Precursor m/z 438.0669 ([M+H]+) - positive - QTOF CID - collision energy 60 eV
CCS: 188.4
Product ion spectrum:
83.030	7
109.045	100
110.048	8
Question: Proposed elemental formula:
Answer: C17H16ClF4N3O2S
Question: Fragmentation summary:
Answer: 109.045 C7H6F+
Question: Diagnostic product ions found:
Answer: 109.045 = fluorobenzyl
Question: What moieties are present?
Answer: sulfonamide; benzene ring; pyridine; piperazine; trifluoromethyl; aryl fluoride; aryl chloride
Question: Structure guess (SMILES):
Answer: O=S(=O)(Cc1ccc(F)cc1)N1CCN(c2ncc(C(F)(F)F)cc2Cl)CC1
Question: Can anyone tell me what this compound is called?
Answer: 1-[3-chloro-5-(trifluoromethyl)pyridin-2-yl]-4-[(4-fluorophenyl)methanesulfonyl]piperazine
